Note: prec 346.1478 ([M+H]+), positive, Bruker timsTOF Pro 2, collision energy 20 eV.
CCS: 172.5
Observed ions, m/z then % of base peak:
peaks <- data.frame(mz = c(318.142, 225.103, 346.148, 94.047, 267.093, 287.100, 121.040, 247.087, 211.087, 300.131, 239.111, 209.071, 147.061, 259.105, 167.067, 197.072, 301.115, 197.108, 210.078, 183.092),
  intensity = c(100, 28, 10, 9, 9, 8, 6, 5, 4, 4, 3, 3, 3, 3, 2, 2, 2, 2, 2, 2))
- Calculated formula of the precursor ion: C17H18F2N5O+
- m/z 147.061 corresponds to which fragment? C10H8F+
- From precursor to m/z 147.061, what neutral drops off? C7H10FN5O
- Formula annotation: C17H17F2N5O
- Structural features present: amide; benzene ring; pyridine
- Which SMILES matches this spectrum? CN(C(=O)c1ccn2nnnc2c1)C(CCc1ccccc1)C(F)F
